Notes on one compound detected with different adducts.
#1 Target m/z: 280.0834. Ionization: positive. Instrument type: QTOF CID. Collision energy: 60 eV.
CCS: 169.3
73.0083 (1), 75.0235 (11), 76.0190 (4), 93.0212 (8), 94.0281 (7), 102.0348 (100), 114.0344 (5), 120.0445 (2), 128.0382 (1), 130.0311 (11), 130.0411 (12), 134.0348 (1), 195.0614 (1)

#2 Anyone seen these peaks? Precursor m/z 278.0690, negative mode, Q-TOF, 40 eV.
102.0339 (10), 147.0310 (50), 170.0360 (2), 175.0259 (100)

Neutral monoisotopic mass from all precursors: 279.0761 from 280.0834 as [M+H]+; 279.0763 from 278.0690 as [M-H]-.
Formula: C14H9N5O2
Fragments: from the [M+H]+ precursor, 130.0311 C8H4NO+; 114.0344 C8H4N+; 102.0348 C7H4N+; 93.0212 C3HN4+; 75.0235 C6H3+
Smiles: N#Cc1ccc(C(=O)Nc2nnc(-c3ccoc3)[nH]2)cc1
